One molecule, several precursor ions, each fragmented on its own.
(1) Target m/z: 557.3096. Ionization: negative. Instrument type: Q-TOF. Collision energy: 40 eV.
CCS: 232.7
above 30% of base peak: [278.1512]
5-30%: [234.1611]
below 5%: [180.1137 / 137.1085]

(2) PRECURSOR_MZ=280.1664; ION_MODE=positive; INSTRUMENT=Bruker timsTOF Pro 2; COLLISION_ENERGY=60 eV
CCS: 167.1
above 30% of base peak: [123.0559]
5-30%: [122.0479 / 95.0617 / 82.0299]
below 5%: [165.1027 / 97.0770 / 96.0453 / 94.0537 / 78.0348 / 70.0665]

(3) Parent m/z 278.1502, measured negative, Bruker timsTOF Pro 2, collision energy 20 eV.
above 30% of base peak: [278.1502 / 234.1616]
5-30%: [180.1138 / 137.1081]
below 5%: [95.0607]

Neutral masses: 279.1584 from 557.3096 as [2M-H]-; 279.1591 from 280.1664 as [M+H]+; 279.1575 from 278.1502 as [M-H]-.
- Elemental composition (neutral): C14H21N3O3
- Determine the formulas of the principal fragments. from the [M-H]- precursor, 234.1616 C13H20N3O-; 180.1138 C9H14N3O-; 137.1081 C8H13N2-
- Structure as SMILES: CCCn1nc(C)c(C(=O)N2CCC(C(=O)O)C2)c1C
